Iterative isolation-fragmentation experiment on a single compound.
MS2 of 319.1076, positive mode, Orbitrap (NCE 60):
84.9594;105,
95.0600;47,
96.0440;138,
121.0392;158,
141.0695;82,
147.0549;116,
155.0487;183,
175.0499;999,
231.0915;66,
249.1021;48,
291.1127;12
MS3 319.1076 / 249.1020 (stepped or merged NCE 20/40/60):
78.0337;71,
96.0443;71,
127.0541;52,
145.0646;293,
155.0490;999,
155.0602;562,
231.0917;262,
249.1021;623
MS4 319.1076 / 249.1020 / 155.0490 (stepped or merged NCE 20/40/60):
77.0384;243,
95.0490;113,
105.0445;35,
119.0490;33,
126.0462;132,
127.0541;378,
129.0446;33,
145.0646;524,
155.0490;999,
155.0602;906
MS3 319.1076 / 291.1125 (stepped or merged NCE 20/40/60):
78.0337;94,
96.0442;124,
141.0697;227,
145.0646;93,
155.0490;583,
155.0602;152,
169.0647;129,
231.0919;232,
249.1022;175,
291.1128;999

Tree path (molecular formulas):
C19H15N2O3+, minus C3H2O2 gives C16H13N2O+, minus C5H6N2 gives C11H7O+
C19H15N2O3+, minus CO gives C18H15N2O2+
adduct	[M+H]+
formula	C19H14N2O3
smiles	O=C1CC2c3ccccc3C1C1C(=O)N(c3cccnc3)C(=O)C21
name	11-(3-pyridinyl)-11-azatetracyclo[6.5.2.0~2,7~.0~9,13~]pentadeca-2,4,6-triene-10,12,14-trione
